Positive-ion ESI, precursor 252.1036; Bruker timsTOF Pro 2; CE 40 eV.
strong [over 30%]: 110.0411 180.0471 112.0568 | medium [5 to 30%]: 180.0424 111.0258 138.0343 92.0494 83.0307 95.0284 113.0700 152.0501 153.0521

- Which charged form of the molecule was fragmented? [M+H]+
- Formula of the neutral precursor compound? C13H14FNO3
- PRECURSOR_FORMULA: C13H15FNO3+
- RDBE: 7
- Annotation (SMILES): CC(=O)Nc1ccc(F)c(C(=O)OCC2CC2)c1
- Which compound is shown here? cyclopropylmethyl 5-acetamido-2-fluorobenzoate
